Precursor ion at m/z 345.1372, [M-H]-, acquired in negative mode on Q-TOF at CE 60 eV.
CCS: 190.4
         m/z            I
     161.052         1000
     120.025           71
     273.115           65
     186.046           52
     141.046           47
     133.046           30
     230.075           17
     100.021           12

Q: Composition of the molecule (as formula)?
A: C17H19FN4O3
Q: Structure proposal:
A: CCOC(=O)N1CCN(C(=O)c2cc(-c3ccc(F)cc3)[nH]n2)CC1
